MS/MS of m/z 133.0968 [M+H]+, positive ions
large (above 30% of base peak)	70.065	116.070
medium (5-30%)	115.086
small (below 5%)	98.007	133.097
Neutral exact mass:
132.0899
Which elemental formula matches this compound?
C5H12N2O2
Exercise: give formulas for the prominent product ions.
116.070 C5H10NO2+; 115.086 C5H11N2O+; 70.065 C4H8N+
Neutral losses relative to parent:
H3N (ammonia) to 116.070; H2O (water) to 115.086
Superclass/class:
Carboxylic acids and derivatives / Amino acids, peptides, and analogues
To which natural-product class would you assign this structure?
Amino acids and Peptides; Small peptides; Aminoacids
What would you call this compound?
L-ornithine
Annotation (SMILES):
NCCCC(N)C(=O)O
Instrument:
Orbitrap ID-X
Which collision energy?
NCE 20%
